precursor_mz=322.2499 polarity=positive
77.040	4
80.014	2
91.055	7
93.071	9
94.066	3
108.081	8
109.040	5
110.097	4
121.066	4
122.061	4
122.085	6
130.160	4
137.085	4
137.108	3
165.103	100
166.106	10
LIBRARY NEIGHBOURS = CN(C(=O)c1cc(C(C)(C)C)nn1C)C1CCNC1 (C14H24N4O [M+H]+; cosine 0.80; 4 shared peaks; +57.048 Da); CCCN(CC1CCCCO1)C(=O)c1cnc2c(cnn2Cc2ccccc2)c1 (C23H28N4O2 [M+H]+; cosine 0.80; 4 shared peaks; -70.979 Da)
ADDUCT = [M+H]+
FORMULA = C18H31N3O2
GROUPS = amide
SMILES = CC(C)CN(CC(C)C)C(=O)Cn1nc(C(C)(C)C)ccc1=O
INSTRUMENT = Bruker timsTOF Pro 2
COLLISION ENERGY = 60 eV
CCS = 180.2
